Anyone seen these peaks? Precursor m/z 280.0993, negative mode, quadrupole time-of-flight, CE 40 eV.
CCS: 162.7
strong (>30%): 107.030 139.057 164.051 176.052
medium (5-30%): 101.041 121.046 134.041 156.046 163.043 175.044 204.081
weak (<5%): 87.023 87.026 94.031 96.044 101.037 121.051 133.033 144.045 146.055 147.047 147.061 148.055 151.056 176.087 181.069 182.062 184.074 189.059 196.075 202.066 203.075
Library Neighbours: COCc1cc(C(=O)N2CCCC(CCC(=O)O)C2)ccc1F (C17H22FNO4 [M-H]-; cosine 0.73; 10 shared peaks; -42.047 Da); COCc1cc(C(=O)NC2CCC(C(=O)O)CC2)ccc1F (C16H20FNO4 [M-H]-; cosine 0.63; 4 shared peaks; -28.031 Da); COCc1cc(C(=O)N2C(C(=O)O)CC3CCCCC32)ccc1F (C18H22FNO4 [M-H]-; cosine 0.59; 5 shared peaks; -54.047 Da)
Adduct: [M-H]-
Neutral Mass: 281.1063
Formula: C14H16FNO4
Fragments: 176.052 C10H7FNO-; 139.057 C8H8FO-; 107.030 C7H4F-
Groups: carboxylic acid; amide; methoxy; benzene ring; aryl fluoride
Smiles: COCc1cc(C(=O)N(CC(=O)O)C2CC2)ccc1F
